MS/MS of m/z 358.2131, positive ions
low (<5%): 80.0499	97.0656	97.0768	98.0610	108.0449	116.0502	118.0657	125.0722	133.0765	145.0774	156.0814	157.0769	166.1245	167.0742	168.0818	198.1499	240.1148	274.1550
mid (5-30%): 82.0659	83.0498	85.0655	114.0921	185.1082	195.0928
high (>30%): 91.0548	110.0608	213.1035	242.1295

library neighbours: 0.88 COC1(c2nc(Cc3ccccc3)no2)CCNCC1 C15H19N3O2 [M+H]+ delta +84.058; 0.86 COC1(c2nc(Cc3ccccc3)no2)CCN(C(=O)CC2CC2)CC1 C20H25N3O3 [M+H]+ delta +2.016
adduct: [M+H]+
formula: C20H27N3O3
precursor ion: C20H28N3O3+
fragments: 242.1295 C14H16N3O+; 213.1035 C13H13N2O+; 110.0608 C6H8NO+; 91.0548 C7H7+; 82.0659 C5H8N+
smiles: CCC(C)C(=O)N1CCC(OC)(c2nc(Cc3ccccc3)no2)CC1
instrument: Bruker timsTOF Pro 2
collision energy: 40 eV
ccs: 187.3
